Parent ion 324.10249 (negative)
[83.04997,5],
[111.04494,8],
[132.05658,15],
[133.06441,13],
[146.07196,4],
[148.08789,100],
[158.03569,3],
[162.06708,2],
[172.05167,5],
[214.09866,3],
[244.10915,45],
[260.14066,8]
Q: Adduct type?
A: [M-H]-
Q: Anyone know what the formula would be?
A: C14H19N3O4S
Q: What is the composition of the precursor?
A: C14H18N3O4S-
Q: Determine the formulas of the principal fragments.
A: 260.14066 C14H18N3O2-; 244.10915 C13H14N3O2-; 148.08789 C8H10N3-; 146.07196 C8H8N3-; 111.04494 C6H7O2-; 83.04997 C5H7O-
Q: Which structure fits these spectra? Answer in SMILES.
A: CN1c2ccc(NC(=O)C3CCOCC3)cc2N(C)S1(=O)=O
Q: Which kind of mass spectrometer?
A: Orbitrap ID-X
Q: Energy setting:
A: NCE 60
